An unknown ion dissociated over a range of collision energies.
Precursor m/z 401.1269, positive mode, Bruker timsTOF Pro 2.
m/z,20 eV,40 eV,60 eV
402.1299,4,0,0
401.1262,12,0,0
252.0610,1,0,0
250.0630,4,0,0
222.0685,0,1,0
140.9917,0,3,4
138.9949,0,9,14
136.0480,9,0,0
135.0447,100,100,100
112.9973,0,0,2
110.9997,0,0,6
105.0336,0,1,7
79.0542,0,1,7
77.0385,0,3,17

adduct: [M+H]+
fragments: 138.9949 C7H4ClO+; 135.0447 C8H7O2+; 77.0385 C6H5+
formula: C21H21ClN2O4
smiles: O=C(NCc1ccc2c(c1)OCO2)C1CCCN(C(=O)c2ccc(Cl)cc2)C1
